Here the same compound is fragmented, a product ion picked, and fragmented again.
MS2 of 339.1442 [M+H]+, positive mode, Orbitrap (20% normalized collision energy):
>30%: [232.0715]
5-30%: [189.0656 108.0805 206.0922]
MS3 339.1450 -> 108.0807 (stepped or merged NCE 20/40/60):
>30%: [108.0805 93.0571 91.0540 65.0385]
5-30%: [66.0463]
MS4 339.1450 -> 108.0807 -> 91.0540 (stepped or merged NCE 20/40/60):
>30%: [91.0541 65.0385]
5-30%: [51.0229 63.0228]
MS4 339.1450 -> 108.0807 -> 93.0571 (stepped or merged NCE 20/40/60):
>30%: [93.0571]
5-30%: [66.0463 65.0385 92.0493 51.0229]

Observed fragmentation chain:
C18H19N4O3+ -(C11H9N3O3)-> C7H10N+ -(H3N)-> C7H7+
C18H19N4O3+ -(C11H9N3O3)-> C7H10N+ -(CH3)-> C6H7N+
What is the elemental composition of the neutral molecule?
C18H18N4O3
Annotated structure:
Cc1cccc(NC(=O)NCCn2nc(-c3ccco3)ccc2=O)c1
